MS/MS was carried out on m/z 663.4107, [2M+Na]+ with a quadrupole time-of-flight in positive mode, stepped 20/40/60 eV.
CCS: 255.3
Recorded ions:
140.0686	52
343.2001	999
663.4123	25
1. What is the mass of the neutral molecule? 320.2100
2. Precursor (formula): C36H56N4NaO6+
3. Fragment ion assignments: 343.2001 C18H28N2NaO3+; 140.0686 C5H11NNaO2+
4. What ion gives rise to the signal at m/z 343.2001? C18H28N2NaO3+
5. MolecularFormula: C18H28N2O3
6. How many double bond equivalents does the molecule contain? 6
7. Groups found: alcohol, urea, benzene ring, pyrrolidine
8. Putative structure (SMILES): CCC(C)(C)c1ccc(CNC(=O)N2CC(O)CC2CO)cc1
